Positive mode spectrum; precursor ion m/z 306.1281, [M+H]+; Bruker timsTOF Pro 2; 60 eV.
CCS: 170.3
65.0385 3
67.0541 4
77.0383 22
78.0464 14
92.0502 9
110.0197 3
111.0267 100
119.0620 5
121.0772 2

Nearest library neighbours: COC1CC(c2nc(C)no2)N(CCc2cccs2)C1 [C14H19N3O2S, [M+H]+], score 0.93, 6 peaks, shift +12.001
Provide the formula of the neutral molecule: C15H19N3O2S
What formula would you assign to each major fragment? 119.0620 C7H7N2+, 111.0267 C6H7S+, 92.0502 C6H6N+
Structural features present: amide; thiophene; pyrazole
Enter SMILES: Cc1ccc(CN(C)C(=O)c2c[nH]nc2C2CCOC2)s1
